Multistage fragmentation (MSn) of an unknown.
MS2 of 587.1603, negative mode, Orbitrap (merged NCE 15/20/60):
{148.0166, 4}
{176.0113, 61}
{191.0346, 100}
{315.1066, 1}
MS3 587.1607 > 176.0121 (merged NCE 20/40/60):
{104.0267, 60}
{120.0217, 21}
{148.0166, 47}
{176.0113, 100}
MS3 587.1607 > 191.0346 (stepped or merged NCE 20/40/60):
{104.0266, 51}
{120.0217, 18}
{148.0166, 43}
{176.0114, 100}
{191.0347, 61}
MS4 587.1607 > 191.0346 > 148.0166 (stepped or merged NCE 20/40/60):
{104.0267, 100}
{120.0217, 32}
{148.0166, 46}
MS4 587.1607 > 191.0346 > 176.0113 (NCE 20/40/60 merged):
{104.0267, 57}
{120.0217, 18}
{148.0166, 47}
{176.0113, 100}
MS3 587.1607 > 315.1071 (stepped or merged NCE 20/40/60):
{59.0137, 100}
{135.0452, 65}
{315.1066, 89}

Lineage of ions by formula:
C25H31O16- -(C16H27O12)-> C9H4O4-
C25H31O16- -(C15H24O12)-> C10H7O4- -(C2H3O)-> C8H4O3-
C25H31O16- -(C15H24O12)-> C10H7O4- -(CH3)-> C9H4O4-
C25H31O16- -(C11H12O8)-> C14H19O8-
What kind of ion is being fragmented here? [M+HCOO]-
What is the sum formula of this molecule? C24H30O14
Can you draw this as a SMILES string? COc1cc2ccc(=O)oc2cc1OC1OC(COC2OC(C)C(O)C(O)C2O)C(O)C(OC(C)=O)C1O
